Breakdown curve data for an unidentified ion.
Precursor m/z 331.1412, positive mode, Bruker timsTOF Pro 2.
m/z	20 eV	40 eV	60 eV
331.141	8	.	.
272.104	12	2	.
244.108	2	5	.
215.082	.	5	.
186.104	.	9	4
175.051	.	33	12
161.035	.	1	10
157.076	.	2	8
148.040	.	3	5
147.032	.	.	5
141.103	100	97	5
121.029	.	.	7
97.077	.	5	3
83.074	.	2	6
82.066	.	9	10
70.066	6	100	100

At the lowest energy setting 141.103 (C7H13N2O+) is the base peak; at the highest, 70.066 (C4H8N+) is.
1. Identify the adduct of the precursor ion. [M+H]+
2. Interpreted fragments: 272.104 C14H14N3O3+; 175.051 C9H7N2O2+; 141.103 C7H13N2O+; 82.066 C5H8N+; 70.066 C4H8N+
3. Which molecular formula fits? C16H18N4O4
4. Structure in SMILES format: CNC(=O)C1CCCN1Cc1nc(-c2ccc3c(c2)OCO3)no1
